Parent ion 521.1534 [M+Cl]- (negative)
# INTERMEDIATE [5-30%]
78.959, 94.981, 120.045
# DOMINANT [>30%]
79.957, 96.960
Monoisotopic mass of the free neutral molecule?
486.1838
Elemental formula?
C26H26N6O2S
Candidate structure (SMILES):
c1ccc(Oc2nc(Nc3ccc(N4CCN(C)CC4)cc3)nc3ccsc23)cc1NC(=O)C=C
Compound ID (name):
Olmutinib
Which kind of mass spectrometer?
Orbitrap ID-X, MSn scans merged into one pseudo-MS2
Which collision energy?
NCE 15/20/40/60 merged
